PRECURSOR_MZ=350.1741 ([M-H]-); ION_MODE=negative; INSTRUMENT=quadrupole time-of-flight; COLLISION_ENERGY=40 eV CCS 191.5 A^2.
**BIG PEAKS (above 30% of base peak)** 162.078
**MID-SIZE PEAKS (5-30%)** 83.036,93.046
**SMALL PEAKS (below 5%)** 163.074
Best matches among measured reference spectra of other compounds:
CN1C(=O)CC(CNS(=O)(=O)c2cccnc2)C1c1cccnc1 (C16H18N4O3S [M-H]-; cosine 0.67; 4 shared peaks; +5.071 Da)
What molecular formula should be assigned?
C18H21N7O
Molecular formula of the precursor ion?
C18H20N7O-
Fragmentation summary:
162.078 C7H8N5-, 93.046 C5H5N2-
Top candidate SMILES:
Cc1nc2ncnn2c(N2CCC(C(=O)Nc3cccnc3)CC2)c1C
